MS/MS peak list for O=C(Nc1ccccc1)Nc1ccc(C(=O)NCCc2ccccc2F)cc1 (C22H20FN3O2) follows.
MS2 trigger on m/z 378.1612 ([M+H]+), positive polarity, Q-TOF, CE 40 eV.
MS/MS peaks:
weak: 213.1028 [C13H13N2O+] 259.1241 [C15H16FN2O+] 118.0284 [C7H4NO+]
medium: 77.0384 [C6H5+] 92.0494 [C6H6N+] 239.0815 [C14H11N2O2+]
strong: 123.0608 [C8H8F+] 146.0239 [C8H4NO2+] 120.0447 [C7H6NO+] 103.0545 [C8H7+] 285.1040 [C16H14FN2O2+] 94.0654 [C6H8N+]
